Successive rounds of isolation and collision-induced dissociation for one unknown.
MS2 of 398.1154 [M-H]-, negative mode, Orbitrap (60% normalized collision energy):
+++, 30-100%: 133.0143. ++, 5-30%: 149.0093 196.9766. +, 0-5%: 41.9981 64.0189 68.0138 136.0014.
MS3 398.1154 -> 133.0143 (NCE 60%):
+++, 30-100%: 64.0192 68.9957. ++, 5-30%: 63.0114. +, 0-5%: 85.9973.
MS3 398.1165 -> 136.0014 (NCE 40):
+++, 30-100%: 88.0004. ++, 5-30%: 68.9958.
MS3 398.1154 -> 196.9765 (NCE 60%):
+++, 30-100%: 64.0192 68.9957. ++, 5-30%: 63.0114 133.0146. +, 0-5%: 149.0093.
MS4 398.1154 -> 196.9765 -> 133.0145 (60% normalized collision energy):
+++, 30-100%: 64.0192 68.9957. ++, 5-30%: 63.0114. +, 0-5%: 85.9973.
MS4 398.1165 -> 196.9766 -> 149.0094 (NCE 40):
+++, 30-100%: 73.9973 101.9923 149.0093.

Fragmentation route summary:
C18H19F3N3O2S- -(C13H17N2)-> C5H2F3NO2S- -(O2S)-> C5H2F3N-
C18H19F3N3O2S- -(C13H17N2)-> C5H2F3NO2S- -(OS)-> C5H2F3NO-
{"formula": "C18H20F3N3O2S", "smiles": "Cc1ccc2c(c1)C1CN(C)CCC1N2S(=O)(=O)c1c[nH]c(C(F)(F)F)c1"}
